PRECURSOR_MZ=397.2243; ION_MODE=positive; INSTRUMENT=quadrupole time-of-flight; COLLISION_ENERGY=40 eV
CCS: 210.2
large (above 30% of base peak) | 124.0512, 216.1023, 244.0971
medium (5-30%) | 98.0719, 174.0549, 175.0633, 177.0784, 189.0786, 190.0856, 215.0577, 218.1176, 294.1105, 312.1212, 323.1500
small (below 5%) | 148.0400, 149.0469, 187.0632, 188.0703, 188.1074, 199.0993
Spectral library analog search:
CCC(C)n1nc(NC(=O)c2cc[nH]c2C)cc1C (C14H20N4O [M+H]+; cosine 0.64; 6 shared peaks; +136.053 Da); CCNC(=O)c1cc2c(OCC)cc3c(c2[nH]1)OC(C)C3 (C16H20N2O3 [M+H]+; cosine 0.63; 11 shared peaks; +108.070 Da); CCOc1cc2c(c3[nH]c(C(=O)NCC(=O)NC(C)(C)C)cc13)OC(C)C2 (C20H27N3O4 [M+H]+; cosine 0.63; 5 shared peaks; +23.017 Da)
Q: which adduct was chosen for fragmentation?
[M+H]+
Neutral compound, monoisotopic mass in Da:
396.2161
Which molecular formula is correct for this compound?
C22H28N4O3
Fragmentation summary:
244.0971 C14H14NO3+; 216.1023 C13H14NO2+; 124.0512 C5H6N3O+
Structural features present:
amide, benzene ring, indole, pyrazole
So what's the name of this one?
N-(1-tert-butyl-3-methyl-1H-pyrazol-5-yl)-5-ethoxy-2-methyl-2H,3H,8H-furo[3,2-g]indole-7-carboxamide
Enter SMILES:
CCOc1cc2c(c3[nH]c(C(=O)Nc4cc(C)nn4C(C)(C)C)cc13)OC(C)C2
